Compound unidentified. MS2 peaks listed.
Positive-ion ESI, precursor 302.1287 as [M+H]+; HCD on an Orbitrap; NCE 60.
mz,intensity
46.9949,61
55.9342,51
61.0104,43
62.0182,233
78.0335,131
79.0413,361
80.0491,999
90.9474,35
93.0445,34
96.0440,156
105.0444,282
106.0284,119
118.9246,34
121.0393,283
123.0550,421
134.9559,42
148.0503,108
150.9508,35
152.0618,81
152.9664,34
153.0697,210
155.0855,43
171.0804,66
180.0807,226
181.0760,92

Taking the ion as [M+H]+, the neutral mass is 302.1287 - 1.0073 = 301.1214 Da.
5 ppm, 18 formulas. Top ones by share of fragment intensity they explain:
C19H15N3O -0.3 ppm, 86%
C9H13F2N9O +1.0 ppm, 86%
C11H19N5O3S +1.9 ppm, 87%
Tie-break: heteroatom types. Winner C19H15N3O (-0.3 ppm, RDBE 14); runner-up C11H19N5O3S needs more element kinds.
Working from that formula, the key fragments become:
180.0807 C13H10N+, loss of C6H6N2O
153.0697 C12H9+, loss of C7H7N3O
123.0550 C6H7N2O+, loss of C13H9N
121.0393 C6H5N2O+, loss of C13H11N
106.0284 C6H4NO+, loss of C13H12N2
105.0444 C6H5N2+, loss of C13H11NO
80.0491 C5H6N+, loss of C14H10N2O
79.0413 C5H5N+, loss of C14H11N2O
78.0335 C5H4N+, loss of C14H12N2O
Which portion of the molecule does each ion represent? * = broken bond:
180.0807 *N=Cc1ccc2c3c(cccc13)CC2
153.0697 *c1ccc2c3c(cccc13)CC2
123.0550 *NC(=O)c1cccnc1
121.0393 *NC(=O)c1cccnc1
Hence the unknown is O=C(NN=Cc1ccc2c3c(cccc13)CC2)c1cccnc1, corresponding to C19H15N3O.
